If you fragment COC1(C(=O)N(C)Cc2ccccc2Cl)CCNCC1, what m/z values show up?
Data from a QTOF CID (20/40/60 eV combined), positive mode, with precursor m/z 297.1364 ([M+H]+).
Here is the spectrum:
82.066: 2 / 85.065: 30 / 89.039: 4 /
99.000: 2 / 110.060: 9 / 114.092: 48 /
125.016: 79 / 156.058: 100 / 168.058: 11 /
236.084: 3 / 297.136: 14
CCS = 165.8
